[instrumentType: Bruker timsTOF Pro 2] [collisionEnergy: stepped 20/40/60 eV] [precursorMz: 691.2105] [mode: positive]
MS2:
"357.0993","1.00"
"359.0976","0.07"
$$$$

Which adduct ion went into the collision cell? [2M+Na]+
Identify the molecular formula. C15H18N4O3S
Which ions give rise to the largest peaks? 357.0993 C15H18N4NaO3S+
